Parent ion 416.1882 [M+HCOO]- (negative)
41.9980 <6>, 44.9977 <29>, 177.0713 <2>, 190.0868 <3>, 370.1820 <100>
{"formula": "C22H26FNO3", "precursor_ion": "C23H27FNO5-", "fragments": "370.1820 C22H25FNO3-; 190.0868 C11H12NO2-; 41.9980 CNO-", "diagnostic_ions": "41.9980 = cyanate", "rdbe": "10", "groups": "amide, alcohol, benzene ring, aryl fluoride", "name": "N-[2-(3,5-dimethylphenyl)-2-hydroxyethyl]-4-(4-fluorophenyl)oxane-4-carboxamide", "smiles": "Cc1cc(C)cc(C(O)CNC(=O)C2(c3ccc(F)cc3)CCOCC2)c1", "instrument": "Orbitrap ID-X", "collision_energy": "NCE 15/20/60 merged"}
